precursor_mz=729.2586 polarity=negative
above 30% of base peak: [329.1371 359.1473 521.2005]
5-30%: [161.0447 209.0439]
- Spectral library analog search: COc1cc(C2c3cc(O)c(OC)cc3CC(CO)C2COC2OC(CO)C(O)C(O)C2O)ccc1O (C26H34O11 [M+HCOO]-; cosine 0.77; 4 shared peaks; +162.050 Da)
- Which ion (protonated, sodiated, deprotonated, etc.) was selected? [M+HCOO]-
- Formula: C32H44O16
- Identify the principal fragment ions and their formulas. 521.2005 C26H33O11-, 359.1473 C20H23O6-, 329.1371 C19H21O5-
- Identify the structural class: Lignans, neolignans and related compounds > Lignan glycosides
- Structure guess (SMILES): COc1cc(CC2COC(c3ccc(OC4OC(CO)C(O)C(O)C4O)c(OC)c3)C2CO)ccc1OC1OC(CO)C(O)C(O)C1O
- Assigned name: Clemastanin B
- Occurs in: Sedum sarmentosum
- MS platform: Orbitrap ID-X
- Collision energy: NCE 15%
